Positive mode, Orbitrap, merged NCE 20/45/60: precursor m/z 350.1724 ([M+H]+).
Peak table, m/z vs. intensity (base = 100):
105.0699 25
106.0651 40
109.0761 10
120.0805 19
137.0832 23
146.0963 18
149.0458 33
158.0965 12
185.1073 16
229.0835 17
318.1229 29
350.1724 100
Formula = C18H19N7O
Smiles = Cc1ccc(C)c(-n2ncc(Nc3nc4c(cnn4C)c(=O)[nH]3)c2C)c1
